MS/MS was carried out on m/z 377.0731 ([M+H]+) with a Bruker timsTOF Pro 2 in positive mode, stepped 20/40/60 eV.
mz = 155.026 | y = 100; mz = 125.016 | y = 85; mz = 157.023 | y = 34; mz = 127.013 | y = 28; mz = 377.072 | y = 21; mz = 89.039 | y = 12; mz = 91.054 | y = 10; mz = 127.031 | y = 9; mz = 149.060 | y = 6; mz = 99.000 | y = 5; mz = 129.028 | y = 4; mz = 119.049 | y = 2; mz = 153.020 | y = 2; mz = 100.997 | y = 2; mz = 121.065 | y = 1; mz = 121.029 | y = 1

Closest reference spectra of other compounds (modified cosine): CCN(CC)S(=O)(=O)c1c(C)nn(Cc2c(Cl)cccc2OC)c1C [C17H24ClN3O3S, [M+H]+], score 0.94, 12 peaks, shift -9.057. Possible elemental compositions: C10H17N8O2PS2 (+1.3 ppm), C18H17ClN2O3S (+2.6 ppm), C16H19ClFO5P (+4.1 ppm), C13H21Cl2F2N2O2P (-7.3 ppm), C13H19F3O5S2 (+8.6 ppm); 176 CHNOPSFCl formulas within 10 ppm. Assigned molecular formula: C18H17ClN2O3S. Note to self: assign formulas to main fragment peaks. 155.026 C8H8ClO+, 127.031 C7H8Cl+, 125.016 C7H6Cl+, 99.000 C5H4Cl+, 91.054 C7H7+, 89.039 C7H5+. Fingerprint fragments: 125.016 = chlorobenzyl, 91.054 = benzyl/tropylium. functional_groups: methoxy, thioether, benzene ring, aryl chloride. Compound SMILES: CCOc1ccccc1-c1nnc(SCc2c(Cl)cccc2OC)o1. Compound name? 2-{[(2-chloro-6-methoxyphenyl)methyl]sulfanyl}-5-(2-ethoxyphenyl)-1,3,4-oxadiazole.
